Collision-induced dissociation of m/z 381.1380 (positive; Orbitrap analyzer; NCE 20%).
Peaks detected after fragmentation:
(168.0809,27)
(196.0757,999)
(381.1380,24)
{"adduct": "[M+H]+", "formula": "C20H20N4O2S", "smiles": "O=C(Oc1nsnc1N1CCCCC1)N(c1ccccc1)c1ccccc1"}
